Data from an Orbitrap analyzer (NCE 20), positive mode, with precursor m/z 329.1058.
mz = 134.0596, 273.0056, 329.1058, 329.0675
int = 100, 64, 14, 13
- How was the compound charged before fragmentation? [M+H]+
- Molecular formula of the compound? C18H17ClN2O2
- Which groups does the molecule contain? amide, ketone, aniline nitrogen, benzene ring, aryl chloride
- Structure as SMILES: Cc1cc(N)ccc1C(=O)N1CCCC(=O)c2cc(Cl)ccc21
